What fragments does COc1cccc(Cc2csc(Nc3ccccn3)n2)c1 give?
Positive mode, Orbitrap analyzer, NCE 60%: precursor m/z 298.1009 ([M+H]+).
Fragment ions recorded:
- TALL: 91.054 [C7H7+]	121.065 [C8H9O+]	190.043 [C9H8N3S+]
- MEDIUM: 120.055	146.060	160.076	161.083	177.036
